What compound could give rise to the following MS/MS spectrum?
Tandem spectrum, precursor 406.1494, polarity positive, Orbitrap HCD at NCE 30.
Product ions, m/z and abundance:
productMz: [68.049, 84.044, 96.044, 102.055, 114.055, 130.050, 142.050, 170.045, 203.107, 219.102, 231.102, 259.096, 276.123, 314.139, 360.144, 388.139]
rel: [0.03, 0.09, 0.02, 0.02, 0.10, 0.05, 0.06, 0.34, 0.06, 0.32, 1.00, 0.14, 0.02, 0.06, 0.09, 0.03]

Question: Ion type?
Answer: [M+H]+
Question: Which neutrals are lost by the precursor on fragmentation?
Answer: CH2O2 (formic acid (or H2O + CO)) to 360.144
Question: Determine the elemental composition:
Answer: C20H23NO8
Question: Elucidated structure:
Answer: o1c(=O)cc(CCC)c2ccc(OCC(=O)NC(CCC(=O)O)C(=O)O)c(C)c12
Question: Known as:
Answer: EiM07-16914
